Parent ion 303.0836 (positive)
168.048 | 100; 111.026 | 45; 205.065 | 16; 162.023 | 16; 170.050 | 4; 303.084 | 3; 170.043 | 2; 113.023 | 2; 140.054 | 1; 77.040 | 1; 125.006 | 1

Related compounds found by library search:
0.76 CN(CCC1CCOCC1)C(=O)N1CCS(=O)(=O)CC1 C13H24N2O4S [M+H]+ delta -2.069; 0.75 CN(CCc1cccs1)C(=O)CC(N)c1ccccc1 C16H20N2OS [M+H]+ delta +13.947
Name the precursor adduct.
[M+H]+
MolecularFormula:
C12H18N2O3S2
What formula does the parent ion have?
C12H19N2O3S2+
Product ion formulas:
205.065 C7H13N2O3S+, 170.050 C7H10N2OS+, 168.048 C8H10NOS+, 162.023 C5H8NO3S+, 111.026 C6H7S+
Structure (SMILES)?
CN(CCc1cccs1)C(=O)N1CCS(=O)(=O)CC1
What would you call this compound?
N-methyl-1,1-dioxo-N-[2-(thiophen-2-yl)ethyl]-1lambda6-thiomorpholine-4-carboxamide
Which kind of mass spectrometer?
Bruker timsTOF Pro 2
Which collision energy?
20 eV
Collision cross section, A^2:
162.4
